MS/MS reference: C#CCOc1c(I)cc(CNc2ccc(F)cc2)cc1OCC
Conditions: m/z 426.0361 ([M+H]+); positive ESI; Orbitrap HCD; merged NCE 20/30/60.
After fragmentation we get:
mz,intensity,formula
314.9875,100,C12H12IO2+
131.0492,98,
132.0570,57,
188.0832,55,C12H12O2+
104.0620,53,
115.0543,50,
160.0519,43,
